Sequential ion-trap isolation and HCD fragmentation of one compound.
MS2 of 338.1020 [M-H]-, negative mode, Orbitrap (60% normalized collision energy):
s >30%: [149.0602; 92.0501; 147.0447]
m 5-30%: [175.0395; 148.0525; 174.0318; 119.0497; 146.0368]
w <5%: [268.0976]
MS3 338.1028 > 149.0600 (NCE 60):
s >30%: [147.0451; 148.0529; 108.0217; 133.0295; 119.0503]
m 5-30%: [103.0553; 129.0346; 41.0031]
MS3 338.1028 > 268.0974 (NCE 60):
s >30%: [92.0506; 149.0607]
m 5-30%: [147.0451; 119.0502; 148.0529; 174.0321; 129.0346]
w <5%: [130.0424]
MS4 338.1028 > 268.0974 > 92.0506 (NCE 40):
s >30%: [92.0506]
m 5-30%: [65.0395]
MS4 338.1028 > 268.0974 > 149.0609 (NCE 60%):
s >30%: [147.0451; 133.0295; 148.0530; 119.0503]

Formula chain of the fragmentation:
C19H16NO5- -(C10H7NO3)-> C9H9O2-
C19H16NO5- -(C3H2O2)-> C16H14NO3- -(C10H8O3)-> C6H6N-
C19H16NO5- -(C3H2O2)-> C16H14NO3- -(C7H5NO)-> C9H9O2-
- Which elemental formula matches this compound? C19H17NO5
- Which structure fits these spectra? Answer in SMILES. O=C(O)c1ccc(NC(=O)C2CC2c2ccc3c(c2)OCCO3)cc1
